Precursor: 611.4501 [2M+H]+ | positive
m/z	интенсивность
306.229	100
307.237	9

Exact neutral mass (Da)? 305.2216. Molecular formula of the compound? C16H27N5O. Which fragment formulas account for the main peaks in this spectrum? 306.229 C16H28N5O+. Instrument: Bruker timsTOF Pro 2. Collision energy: 20 eV. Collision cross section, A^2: 262.2.
